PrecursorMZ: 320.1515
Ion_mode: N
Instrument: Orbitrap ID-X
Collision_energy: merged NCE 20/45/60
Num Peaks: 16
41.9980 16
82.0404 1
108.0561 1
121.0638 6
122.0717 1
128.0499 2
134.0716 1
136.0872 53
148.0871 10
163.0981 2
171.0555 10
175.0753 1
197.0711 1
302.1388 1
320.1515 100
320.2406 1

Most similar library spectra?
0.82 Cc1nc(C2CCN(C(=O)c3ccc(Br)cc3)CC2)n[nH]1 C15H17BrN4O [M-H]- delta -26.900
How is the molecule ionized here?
[M-H]-
Monoisotopic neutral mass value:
321.1590
Which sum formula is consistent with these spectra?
C18H19N5O
Any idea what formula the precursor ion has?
C18H18N5O-
Assign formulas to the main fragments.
171.0555 C10H7N2O-; 148.0871 C8H10N3-; 136.0872 C7H10N3-; 121.0638 C6H7N3-; 41.9980 CNO-
SMILES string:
Cc1nc(C2CCN(C(=O)c3ccc4ncccc4c3)CC2)n[nH]1
Substance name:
6-[4-(5-METHYL-4H-1,2,4-TRIAZOL-3-YL)PIPERIDINE-1-CARBONYL]QUINOLINE
